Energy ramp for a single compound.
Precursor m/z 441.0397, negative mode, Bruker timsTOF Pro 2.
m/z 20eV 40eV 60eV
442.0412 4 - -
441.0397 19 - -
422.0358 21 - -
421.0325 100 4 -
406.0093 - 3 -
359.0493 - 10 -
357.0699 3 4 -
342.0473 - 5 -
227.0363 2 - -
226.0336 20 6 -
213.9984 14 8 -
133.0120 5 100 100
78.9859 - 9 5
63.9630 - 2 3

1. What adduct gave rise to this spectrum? [M-H]-
2. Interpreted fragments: 421.0325 C21H13N2O4S2-, 226.0336 C13H8NOS-, 213.9984 C8H5FNO3S-
3. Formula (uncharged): C21H15FN2O4S2
4. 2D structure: c1cccc(-c2nc(-c3ccco3)sc2C(=O)Nc2cc(S(C)(=O)=O)ccc2F)c1
